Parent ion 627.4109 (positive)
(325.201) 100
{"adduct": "[2M+Na]+", "formula": "C17H26N4O", "fragments": "325.201 C17H26N4NaO+", "instrument": "Bruker timsTOF Pro 2", "collision_energy": "60 eV", "ccs": "249.7"}
